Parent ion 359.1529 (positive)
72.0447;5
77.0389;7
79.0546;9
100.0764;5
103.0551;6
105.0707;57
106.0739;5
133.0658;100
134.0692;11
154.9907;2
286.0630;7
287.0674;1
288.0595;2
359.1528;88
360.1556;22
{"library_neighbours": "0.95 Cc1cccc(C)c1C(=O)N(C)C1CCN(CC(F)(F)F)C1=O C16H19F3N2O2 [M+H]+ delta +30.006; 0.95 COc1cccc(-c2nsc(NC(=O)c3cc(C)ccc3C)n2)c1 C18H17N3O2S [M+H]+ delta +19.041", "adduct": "[M+H]+", "formula": "C20H23ClN2O2", "precursor_ion": "C20H24ClN2O2+", "groups": "amide; benzene ring; aryl chloride", "smiles": "CCN(CC)C(=O)c1ccc(NC(=O)c2cccc(C)c2C)cc1Cl", "instrument": "Bruker timsTOF Pro 2", "collision_energy": "20/40/60 eV combined", "ccs": "194.6"}
